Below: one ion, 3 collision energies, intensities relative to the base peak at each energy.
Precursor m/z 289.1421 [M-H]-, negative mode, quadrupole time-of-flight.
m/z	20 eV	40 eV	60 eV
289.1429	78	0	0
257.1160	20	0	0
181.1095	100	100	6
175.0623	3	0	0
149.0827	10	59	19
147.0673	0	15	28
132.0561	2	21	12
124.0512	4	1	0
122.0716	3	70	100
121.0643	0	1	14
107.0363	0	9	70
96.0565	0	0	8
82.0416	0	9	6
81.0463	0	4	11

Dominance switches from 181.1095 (C8H13N4O-) to 122.0716 (C6H8N3-) across the collision energy range.
Q: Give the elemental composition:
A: C13H18N6O2
Q: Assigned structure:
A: COC1CC(c2nc(C)n[nH]2)N(C(=O)c2cn[nH]c2C)C1
Q: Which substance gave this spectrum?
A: 5-[(2S,4R)-4-methoxy-1-(5-methyl-1H-pyrazole-4-carbonyl)pyrrolidin-2-yl]-3-methyl-1H-1,2,4-triazole
